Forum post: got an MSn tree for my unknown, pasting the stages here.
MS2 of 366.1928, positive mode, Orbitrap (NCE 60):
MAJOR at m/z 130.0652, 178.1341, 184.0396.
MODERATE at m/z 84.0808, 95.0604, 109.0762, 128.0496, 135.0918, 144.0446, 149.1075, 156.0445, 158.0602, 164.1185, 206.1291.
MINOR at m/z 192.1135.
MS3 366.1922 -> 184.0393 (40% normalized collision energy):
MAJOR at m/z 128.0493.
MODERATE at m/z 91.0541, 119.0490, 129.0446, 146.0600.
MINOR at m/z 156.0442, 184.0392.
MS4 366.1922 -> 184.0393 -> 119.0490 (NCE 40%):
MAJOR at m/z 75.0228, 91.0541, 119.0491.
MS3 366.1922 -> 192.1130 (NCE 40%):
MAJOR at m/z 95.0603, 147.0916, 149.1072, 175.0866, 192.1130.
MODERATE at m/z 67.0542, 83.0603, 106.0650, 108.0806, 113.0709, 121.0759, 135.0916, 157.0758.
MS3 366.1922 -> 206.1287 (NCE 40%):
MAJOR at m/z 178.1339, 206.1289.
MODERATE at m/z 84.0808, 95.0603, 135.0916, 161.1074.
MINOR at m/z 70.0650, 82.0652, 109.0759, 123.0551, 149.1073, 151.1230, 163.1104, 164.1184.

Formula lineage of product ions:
C20H24N5O2+ -(C9H18N4)-> C11H6NO2+
C20H24N5O2+ -(C10H10N2O)-> C10H14N3O+
C20H24N5O2+ -(C9H8N2O)-> C11H16N3O+
adduct: [M+H]+
formula: C20H23N5O2
smiles: Cc1cc(C2CCCN(C(=O)Cn3cc(C(N)=O)c4ccccc43)C2)n[nH]1
